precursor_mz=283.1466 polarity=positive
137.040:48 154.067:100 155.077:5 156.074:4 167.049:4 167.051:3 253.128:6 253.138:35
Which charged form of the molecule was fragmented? [M+H]+. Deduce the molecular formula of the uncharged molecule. C14H19FN2O3. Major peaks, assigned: 253.138 C13H18FN2O2+, 155.077 C8H10FNO+, 154.067 C8H9FNO+. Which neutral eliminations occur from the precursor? CH2O (formaldehyde) to 253.138. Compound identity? 1-[(6-fluoro-2,4-dihydro-1,3-benzodioxin-8-yl)methyl]-3-(2-methylpropyl)urea. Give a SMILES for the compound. c12c(CNC(=O)NCC(C)C)cc(F)cc1COCO2. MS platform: Bruker timsTOF Pro 2. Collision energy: 20 eV. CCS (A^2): 238.3.
